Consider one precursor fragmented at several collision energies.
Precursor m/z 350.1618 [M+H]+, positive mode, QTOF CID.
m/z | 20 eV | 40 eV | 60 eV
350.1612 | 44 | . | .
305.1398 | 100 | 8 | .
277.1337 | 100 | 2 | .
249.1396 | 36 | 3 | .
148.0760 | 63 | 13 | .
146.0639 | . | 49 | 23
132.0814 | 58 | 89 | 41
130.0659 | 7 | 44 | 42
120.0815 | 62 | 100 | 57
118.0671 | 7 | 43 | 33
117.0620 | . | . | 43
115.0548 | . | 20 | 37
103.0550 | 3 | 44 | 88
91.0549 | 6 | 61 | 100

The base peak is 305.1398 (C18H17N4O+) when the collision energy is low and 91.0549 (C7H7+) when it is high.
- State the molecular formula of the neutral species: C19H19N5O2
- Please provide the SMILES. NC(=O)C(Cc1ccccc1)NC(=O)Cn1cc(-c2ccccc2)nn1
